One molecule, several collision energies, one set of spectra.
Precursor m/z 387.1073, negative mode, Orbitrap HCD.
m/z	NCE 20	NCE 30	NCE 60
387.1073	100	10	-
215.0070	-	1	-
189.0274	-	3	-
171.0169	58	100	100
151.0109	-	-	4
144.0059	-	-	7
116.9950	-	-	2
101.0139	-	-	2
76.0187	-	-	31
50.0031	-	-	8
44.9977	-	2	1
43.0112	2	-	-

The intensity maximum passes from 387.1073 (C19H14F3N4O2-) at low energy to 171.0169 (C7H2F3N2-) at high energy.
- Name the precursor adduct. [M-H]-
- Give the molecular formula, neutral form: C19H15F3N4O2
- Which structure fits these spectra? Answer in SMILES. N#Cc1cc(C(=O)Nc2cccc(CN3CCCC3=O)c2)cnc1C(F)(F)F
